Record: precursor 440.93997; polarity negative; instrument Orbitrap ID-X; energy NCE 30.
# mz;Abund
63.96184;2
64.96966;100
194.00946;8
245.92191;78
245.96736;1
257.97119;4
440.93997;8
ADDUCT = [M-H]-
PRECURSOR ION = C16H14BrN2O2S3-
FORMULA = C16H15BrN2O2S3
SMILES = Cc1nc(-c2cc(S(=O)(=O)NCc3ccc(Br)cc3)c(C)s2)cs1
